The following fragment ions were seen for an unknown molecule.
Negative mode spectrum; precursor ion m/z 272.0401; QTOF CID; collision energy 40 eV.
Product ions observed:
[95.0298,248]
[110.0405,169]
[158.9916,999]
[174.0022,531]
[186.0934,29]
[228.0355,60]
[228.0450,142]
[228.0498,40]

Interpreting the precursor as [M-H]- gives M = 272.0401 + 1.0073, i.e. 273.0474 Da.
Mass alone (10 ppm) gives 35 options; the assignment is C11H12FNO4S, error +1.0 ppm, RDBE 6.
The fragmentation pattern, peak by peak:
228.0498 C10H11FNO2S-, loss of carbon dioxide (CO2)
228.0355 C9H10NO4S-, loss of C2HF
158.9916 C6H4FO2S-, loss of C5H7NO2
95.0298 C6H4F-, loss of C5H7NO4S
Portions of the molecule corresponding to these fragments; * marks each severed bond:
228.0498 *C1CCN(S(=O)(=O)c2cccc(F)c2)C1
158.9916 *S(=O)(=O)c1cccc(F)c1
95.0298 *c1cccc(F)c1
All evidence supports C11H12FNO4S with the connectivity O=C(O)C1CCN(S(=O)(=O)c2cccc(F)c2)C1.
